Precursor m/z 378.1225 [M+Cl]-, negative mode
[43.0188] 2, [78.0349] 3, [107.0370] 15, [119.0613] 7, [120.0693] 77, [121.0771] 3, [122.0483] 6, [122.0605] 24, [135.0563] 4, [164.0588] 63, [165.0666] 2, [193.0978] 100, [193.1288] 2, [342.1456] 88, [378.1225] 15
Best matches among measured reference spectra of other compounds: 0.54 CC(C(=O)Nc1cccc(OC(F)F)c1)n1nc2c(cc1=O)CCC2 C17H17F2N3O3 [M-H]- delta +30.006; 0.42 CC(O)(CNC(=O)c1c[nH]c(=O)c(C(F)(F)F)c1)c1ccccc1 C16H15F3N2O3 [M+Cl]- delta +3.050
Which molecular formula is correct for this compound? C18H21N3O4
Calculated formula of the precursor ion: C18H21ClN3O4-
So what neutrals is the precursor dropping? ClH (hydrogen chloride) to 342.1456
Functional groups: ester, methoxy, urea, benzene ring, pyridine
Predicted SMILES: CCOC(=O)c1cc(NC(=O)Nc2cccc(OC)c2)c(C)nc1C
Instrument: Orbitrap ID-X, MSn scans merged into one pseudo-MS2
CE: merged NCE 15/20/40/60
